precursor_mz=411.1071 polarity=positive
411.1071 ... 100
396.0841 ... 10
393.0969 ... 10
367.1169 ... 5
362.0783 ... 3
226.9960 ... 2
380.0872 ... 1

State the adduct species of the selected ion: [M+H]+
Formulas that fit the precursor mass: C14H13F3N10S (+0.2 ppm), C22H18O8 (-0.8 ppm), C13H20F2N6O3S2 (-2.0 ppm), C14H16FN8O4P (-4.4 ppm); 119 CHNOPSFCl formulas within 5 ppm
Identify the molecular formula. C22H18O8
Precursor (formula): C22H19O8+
Degrees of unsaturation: 14
Identify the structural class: Arylnaphthalene lignans
Anyone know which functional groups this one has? lactone, phenol, methoxy, benzene ring
Structure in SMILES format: COc1cc(-c2c3c(c(O)c4cc5c(cc24)OCO5)COC3=O)cc(OC)c1OC
Chemical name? Dehydropodophyllotoxin
Isolated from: Hernandia ovigera, Hernandia guianensis, Condea verticillata, among others
Instrument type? Orbitrap ID-X
Energy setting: NCE 20%
